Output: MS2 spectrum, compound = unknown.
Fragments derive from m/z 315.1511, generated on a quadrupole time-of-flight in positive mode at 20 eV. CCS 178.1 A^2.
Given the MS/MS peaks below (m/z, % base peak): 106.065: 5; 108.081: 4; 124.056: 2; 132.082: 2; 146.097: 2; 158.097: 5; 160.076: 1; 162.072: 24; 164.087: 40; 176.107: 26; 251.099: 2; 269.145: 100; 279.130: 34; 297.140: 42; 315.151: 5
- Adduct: [M+H]+
- Composition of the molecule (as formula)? C18H19FN2O2
- Structure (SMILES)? O=C1C(Nc2cccc(CO)c2)CCCN1c1cccc(F)c1
